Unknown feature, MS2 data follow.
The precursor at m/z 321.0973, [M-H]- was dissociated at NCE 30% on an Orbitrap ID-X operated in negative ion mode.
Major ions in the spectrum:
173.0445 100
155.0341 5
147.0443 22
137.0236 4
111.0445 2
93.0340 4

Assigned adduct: [M-H]-. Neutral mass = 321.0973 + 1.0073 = 322.1046 Da.
My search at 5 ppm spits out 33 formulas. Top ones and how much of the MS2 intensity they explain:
C10H19N4O6P +1.1 ppm, 100%
C14H20F2O4S -1.4 ppm, 100%
C16H18O7 -2.1 ppm, 100%
C9H15FN6O6 +2.7 ppm, 100%
C9H18N6O5S -4.2 ppm, 100%
Rather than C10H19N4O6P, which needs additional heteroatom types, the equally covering C16H18O7 is selected (-2.1 ppm, RDBE 8).
Observed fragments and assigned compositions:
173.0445 C7H9O5-, loss of C9H8O2
155.0341 C7H7O4-, loss of C9H10O3
147.0443 C9H7O2-, loss of C7H10O5
137.0236 C7H5O3-, loss of C9H12O4
93.0340 C6H5O-, loss of C10H12O6
Parts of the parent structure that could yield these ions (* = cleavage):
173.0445 *C1C(O)CC(O)(C(=O)O)CC1O
147.0443 *OC(=O)C=Cc1ccccc1
Compound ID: 4-O-Cinnamoylquinic acid; molecular formula C16H18O7; SMILES O=C(C=Cc1ccccc1)OC1C(O)CC(O)(C(=O)O)CC1O
Heads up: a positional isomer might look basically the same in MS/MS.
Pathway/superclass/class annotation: Shikimates and Phenylpropanoids / Phenylpropanoids (C6-C3) / Cinnamic acids and derivatives
